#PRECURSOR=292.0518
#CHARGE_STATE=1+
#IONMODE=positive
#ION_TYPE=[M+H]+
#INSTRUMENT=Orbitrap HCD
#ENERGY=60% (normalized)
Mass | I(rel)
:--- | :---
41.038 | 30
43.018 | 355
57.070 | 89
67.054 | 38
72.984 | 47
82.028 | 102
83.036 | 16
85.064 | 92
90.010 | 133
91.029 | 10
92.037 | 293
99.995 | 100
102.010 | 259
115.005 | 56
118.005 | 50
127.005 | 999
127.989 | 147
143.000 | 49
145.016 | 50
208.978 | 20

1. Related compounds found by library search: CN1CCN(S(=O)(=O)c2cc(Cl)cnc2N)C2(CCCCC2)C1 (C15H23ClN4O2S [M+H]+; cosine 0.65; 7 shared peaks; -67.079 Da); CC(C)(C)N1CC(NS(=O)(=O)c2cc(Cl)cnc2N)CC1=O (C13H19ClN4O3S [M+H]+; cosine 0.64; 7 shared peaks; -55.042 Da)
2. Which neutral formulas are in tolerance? C10H14ClN3O3S (+0.3 ppm), C10H11ClF5NO (-1.4 ppm), C8H16ClFNO5P (+2.3 ppm), C11H9F4N3S (-2.8 ppm); 24 CHNOPSFCl formulas within 5 ppm
3. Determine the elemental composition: C10H14ClN3O3S
4. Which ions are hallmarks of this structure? 57.070 = butyl cation
5. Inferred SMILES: CC1(NS(=O)(=O)c2cc(Cl)cnc2N)CCOC1
